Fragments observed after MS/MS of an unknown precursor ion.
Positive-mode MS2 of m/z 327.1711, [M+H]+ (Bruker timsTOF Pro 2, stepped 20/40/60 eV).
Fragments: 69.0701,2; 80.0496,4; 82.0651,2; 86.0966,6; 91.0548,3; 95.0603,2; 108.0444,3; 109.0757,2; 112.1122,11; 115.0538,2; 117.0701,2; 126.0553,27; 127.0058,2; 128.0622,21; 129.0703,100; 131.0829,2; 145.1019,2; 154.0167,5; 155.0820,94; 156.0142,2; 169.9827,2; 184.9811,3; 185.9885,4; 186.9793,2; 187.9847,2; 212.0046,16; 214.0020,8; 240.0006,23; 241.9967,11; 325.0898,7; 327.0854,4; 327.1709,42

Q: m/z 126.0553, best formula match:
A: C6H8NO2+
Q: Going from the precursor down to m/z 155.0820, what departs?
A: C12H12O
Q: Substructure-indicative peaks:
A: 91.0548 = benzyl/tropylium
Q: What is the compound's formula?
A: C19H22N2O3
Q: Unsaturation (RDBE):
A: 10
Q: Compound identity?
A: 1-{3-[5-(hydroxymethyl)-1,2-oxazol-3-yl]azetidin-1-yl}-2-(1,2,3,4-tetrahydronaphthalen-2-yl)ethan-1-one
Q: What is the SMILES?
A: C(O)c1cc(C2CN(C(=O)CC3CCc4ccccc4C3)C2)no1
